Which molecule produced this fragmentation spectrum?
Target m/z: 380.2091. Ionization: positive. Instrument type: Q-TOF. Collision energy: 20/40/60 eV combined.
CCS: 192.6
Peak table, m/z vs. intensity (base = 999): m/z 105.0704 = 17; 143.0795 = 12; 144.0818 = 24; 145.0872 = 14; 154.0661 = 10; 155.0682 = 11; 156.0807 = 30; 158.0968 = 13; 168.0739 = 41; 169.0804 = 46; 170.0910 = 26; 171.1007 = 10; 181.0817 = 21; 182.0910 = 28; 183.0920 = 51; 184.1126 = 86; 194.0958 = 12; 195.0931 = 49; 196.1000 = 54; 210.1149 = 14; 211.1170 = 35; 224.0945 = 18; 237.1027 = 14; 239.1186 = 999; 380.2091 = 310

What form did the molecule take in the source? [M+H]+
Precursor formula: C21H26N5O2+
Q: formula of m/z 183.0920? C12H11N2+
Neutral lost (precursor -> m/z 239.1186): C6H11N3O
Formula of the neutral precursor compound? C21H25N5O2
Functional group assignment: amide, benzene ring, pyrazole
Any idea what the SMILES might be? C1CCc2c1c(C(=O)N(C)CCc1noc(C)n1)nn2-c1ccc(C)cc1C
